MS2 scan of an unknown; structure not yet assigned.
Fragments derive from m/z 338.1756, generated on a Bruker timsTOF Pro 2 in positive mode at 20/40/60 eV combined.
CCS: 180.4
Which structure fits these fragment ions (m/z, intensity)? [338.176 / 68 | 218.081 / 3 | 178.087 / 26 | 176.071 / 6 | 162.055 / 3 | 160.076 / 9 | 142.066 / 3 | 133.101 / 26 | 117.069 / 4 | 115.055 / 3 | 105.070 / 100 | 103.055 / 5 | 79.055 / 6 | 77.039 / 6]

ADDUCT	[M+H]+
NEUTRAL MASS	337.1678
PRECURSOR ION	C21H24NO3+
FRAGMENTS	178.087 C10H12NO2+, 160.076 C10H10NO+, 133.101 C10H13+, 105.070 C8H9+, 79.055 C6H7+
DIAGNOSTIC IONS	77.039 = phenyl
FORMULA	C21H23NO3
RDBE	11
GROUPS	carboxylic acid; amide; benzene ring
SMILES	Cc1ccc(CC(C)C(=O)N2CCc3ccc(C(=O)O)cc3C2)cc1
